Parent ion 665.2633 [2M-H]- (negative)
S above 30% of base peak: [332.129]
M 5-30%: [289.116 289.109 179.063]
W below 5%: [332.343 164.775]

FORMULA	C16H20ClN5O
PRECURSOR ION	C32H39Cl2N10O2-
GROUPS	amide; benzene ring; aryl chloride
SMILES	O=C(CCc1nn[nH]n1)NCC1(c2cccc(Cl)c2)CCCC1
NAME	N-{[1-(3-chlorophenyl)cyclopentyl]methyl}-3-(2H-1,2,3,4-tetrazol-5-yl)propanamide
INSTRUMENT	Bruker timsTOF Pro 2
COLLISION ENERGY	60 eV
CCS	253.6
